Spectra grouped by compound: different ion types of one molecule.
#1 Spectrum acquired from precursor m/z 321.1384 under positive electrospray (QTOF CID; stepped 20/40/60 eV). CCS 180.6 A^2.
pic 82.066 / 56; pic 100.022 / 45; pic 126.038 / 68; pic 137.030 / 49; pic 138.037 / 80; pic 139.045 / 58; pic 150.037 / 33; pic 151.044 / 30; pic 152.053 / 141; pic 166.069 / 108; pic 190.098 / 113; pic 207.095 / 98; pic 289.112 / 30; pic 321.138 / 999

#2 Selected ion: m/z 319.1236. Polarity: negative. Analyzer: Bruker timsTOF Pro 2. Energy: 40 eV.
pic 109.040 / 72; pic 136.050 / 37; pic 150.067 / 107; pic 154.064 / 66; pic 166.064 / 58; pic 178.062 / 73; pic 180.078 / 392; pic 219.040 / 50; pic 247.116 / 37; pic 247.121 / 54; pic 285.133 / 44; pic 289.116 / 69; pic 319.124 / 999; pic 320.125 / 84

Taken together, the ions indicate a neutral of 320.1311 from 321.1384 as [M+H]+; 320.1309 from 319.1236 as [M-H]-.
1. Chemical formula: C15H20N4O2S
2. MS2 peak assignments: from the [M-H]- precursor, 180.078 C8H10N3O2-, 178.062 C8H8N3O2-, 150.067 C7H8N3O-, 136.050 C6H6N3O-, 109.040 C5H5N2O-
3. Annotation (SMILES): COCc1nc(O)cc(N2CCC(c3ncc(C)s3)CC2)n1
